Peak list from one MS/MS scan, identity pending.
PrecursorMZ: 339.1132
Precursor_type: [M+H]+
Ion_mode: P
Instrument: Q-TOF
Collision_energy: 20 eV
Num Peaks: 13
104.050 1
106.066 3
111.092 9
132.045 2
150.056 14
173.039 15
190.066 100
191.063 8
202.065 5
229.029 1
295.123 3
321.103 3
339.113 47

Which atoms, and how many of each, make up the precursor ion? C14H19N4O4S+
Can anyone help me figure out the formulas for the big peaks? 202.065 C7H12N3O2S+; 150.056 C8H8NO2+; 111.092 C6H11N2+
Based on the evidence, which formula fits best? C14H18N4O4S
Sum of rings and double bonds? 8
Which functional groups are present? carboxylic acid; sulfonamide; pyridine; imidazole
Top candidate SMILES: CCn1cc(S(=O)(=O)NCCc2cccc(C(=O)O)n2)nc1C
